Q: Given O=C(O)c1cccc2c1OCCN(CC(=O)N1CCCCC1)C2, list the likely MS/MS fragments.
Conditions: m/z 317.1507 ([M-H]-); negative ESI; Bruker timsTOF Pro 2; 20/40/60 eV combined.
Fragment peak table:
TALL (30-100%): 273.1615. MEDIUM (5-30%): 167.1192,317.1512. SHORT (0-5%): 93.0345,107.0503.
